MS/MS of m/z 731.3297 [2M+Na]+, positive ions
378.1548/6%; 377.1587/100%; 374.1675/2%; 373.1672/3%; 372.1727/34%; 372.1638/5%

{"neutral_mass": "354.1692", "formula": "C19H22N4O3", "instrument": "Bruker timsTOF Pro 2", "collision_energy": "20 eV", "ccs": "262.0"}
